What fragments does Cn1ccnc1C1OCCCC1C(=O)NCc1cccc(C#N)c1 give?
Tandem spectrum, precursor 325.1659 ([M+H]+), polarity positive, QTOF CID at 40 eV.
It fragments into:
ProductMz | 95.0611 | 107.0611 | 109.0405 | 111.0460 | 116.0502 | 121.0767 | 122.0844 | 133.0768 | 147.0925 | 149.0714 | 149.1079 | 165.0664 | 165.1028 | 167.1186 | 175.0874 | 193.0978
relative abundance | 6 | 4 | 6 | 9 | 7 | 12 | 13 | 5 | 14 | 4 | 25 | 9 | 5 | 100 | 9 | 52
assignment | C5H7N2+ | C6H7N2+ | C5H5N2O+ | C6H7O2+ | C8H6N+ | C7H9N2+ | C7H10N2+ | C8H9N2+ | C9H11N2+ | C8H9N2O+ | C9H13N2+ | C8H9N2O2+ | C9H13N2O+ | C9H15N2O+ | C10H11N2O+ | C10H13N2O2+
